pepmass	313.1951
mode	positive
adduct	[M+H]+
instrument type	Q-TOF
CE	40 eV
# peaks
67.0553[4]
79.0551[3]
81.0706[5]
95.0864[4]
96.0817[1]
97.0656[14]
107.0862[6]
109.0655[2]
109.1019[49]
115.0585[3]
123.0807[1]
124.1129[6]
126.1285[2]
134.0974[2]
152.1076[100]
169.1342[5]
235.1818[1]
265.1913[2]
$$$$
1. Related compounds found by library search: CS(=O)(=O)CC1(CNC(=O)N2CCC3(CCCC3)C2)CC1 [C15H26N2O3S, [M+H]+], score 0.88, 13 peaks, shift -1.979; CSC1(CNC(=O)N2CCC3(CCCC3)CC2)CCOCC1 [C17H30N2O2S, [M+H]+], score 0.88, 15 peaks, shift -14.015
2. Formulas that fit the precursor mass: C16H28N2O2S (+2.2 ppm), C11H23F3N6O (-2.3 ppm), C15H30ClFO3 (+3.4 ppm), C8H25ClN10O (-7.4 ppm); 23 CHNOPSFCl formulas within 10 ppm
3. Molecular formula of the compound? C16H28N2O2S
4. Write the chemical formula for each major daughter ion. 152.1076 C9H14NO+, 124.1129 C8H14N+, 109.1019 C8H13+, 107.0862 C8H11+, 97.0656 C6H9O+
5. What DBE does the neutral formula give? 4
6. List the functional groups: urea; thioether; pyrrolidine
7. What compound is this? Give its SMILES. CSC1(CNC(=O)N2CCC3CCCCC32)CCOCC1
